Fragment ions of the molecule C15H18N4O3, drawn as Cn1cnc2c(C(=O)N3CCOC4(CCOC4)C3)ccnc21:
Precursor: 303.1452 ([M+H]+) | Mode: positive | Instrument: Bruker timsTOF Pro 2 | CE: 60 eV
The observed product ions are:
78.034,4% = C5H4N+ | 91.030,12% | 105.045,15% | 117.033,4% | 132.056,100% = C7H6N3+ | 150.067,3% | 159.067,3% = C8H7N4+ | 160.053,7%
